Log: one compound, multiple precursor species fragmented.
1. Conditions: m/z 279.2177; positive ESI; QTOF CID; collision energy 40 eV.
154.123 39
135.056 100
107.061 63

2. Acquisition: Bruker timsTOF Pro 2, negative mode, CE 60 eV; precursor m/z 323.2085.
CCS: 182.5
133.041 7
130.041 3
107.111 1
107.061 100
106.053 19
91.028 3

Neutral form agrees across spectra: 278.2104 from 279.2177 as [M+H]+, 278.2103 from 323.2085 as [M+HCOO]-.
FORMULA	C15H26N4O
FRAGMENTS	from the [M+HCOO]- precursor, 133.041 C7H5N2O-; 130.041 C7H4N3-; 107.061 C6H7N2-
SMILES	CC(C)CC(CN(C)C)NC(=O)C1CC1c1c[nH]cn1
